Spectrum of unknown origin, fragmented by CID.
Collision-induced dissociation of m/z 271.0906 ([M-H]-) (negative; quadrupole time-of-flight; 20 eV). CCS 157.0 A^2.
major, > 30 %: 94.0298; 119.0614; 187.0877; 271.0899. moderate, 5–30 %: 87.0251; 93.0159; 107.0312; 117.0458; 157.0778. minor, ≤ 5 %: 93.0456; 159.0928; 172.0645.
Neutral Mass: 272.0972
Formula: C12H14F2N2O3
Smiles: CC1(C(F)F)CN(c2ncccc2C(=O)O)CCO1
